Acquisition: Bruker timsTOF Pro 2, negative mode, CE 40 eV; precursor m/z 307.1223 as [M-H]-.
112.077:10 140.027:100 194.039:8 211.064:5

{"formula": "C16H21ClN2O2", "smiles": "Cc1ccc(NC(=O)CCNC(=O)C2CCCC2)cc1Cl"}
